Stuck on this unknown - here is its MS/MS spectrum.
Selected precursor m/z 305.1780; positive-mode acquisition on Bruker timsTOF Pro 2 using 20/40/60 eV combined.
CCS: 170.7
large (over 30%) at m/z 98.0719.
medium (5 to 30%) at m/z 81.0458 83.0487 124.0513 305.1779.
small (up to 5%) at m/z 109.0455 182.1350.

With [M+H]+ as the ion type, we get M = 305.1780 - 1.0073 = 304.1707.
Mass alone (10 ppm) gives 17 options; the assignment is C16H21FN4O, error +2.6 ppm, RDBE 8.
Working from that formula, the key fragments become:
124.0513 C5H6N3O+, loss of C11H16FN
109.0455 C7H6F+, loss of C9H16N4O; fluorobenzyl
98.0719 C4H8N3+, loss of C12H14FNO
83.0487 C5H7O+, loss of C11H15FN4
Fragment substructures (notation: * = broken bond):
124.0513 *C(=O)Nc1ccnn1C
109.0455 *Cc1ccc(F)cc1
98.0719 *Nc1ccnn1C
Output: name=1-[1-(4-fluorophenyl)-3-methylbutan-2-yl]-3-(1-methyl-1H-pyrazol-5-yl)urea; formula=C16H21FN4O; smiles=CC(C)C(Cc1ccc(F)cc1)NC(=O)Nc1ccnn1C
